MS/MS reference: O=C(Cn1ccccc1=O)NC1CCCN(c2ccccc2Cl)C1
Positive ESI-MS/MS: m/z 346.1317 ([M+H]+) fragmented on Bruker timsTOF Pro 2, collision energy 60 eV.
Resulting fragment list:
intense (>30%):
80.049 108.045
moderate (5-30%):
78.034 111.000 136.040 138.011 166.042 194.074
faint (<5%):
118.065 130.065 140.026 144.081 152.026 158.097
Ion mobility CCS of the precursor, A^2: 176.7
